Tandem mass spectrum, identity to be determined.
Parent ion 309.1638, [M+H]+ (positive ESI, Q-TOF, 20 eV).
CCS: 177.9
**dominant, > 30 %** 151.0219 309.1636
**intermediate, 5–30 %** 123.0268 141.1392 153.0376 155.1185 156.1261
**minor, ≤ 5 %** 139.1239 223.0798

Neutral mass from [M+H]+: 309.1638 - 1.0073 = 308.1565 Da.
Mass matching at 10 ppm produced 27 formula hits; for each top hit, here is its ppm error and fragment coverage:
C16H24N2O2S +2.2 ppm, 100%
C11H25ClN6S +5.0 ppm, 67%
C9H21FN8OS +7.2 ppm, 59%
Consensus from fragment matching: C16H24N2O2S (+2.2 ppm error, RDBE 6).
Fragment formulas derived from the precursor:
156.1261 C8H16N2O+, loss of C8H9OS
155.1185 C8H15N2O+, loss of C8H10OS
153.0376 C8H9OS+, loss of C8H16N2O
151.0219 C8H7OS+, loss of C8H18N2O
141.1392 C8H17N2+, loss of C8H8O2S
123.0268 C7H7S+, loss of C9H18N2O2
Identified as 1-[4-(3-cyclopropylthiophene-2-carbonyl)piperazin-1-yl]butan-2-ol (C16H24N2O2S); SMILES: CCC(O)CN1CCN(C(=O)c2sccc2C2CC2)CC1
